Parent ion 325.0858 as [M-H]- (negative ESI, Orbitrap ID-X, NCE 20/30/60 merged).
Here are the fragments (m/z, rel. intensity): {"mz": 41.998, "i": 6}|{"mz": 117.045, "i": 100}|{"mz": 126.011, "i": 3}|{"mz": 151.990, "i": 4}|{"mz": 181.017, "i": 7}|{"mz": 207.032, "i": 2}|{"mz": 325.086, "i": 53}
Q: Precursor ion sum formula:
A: C17H14ClN4O-
Q: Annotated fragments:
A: 181.017 C8H6ClN2O-; 117.045 C7H5N2-; 41.998 CNO-
Q: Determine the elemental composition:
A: C17H15ClN4O
Q: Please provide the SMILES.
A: O=C(Nc1cccc(Cl)c1)N1CC(n2cnc3ccccc32)C1
